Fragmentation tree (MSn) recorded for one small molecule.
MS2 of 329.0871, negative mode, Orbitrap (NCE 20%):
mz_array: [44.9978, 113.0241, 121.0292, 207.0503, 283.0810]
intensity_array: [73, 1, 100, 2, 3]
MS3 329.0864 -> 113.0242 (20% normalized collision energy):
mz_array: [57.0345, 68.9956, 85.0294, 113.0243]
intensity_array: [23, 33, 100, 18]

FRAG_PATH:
C14H17O9- -(C9H12O6)-> C5H5O3-
Adduct	[M+HCOO]-
Formula	C13H16O7
Smiles	O=C(OC1OC(CO)C(O)C(O)C1O)c1ccccc1
Name	periplanetin
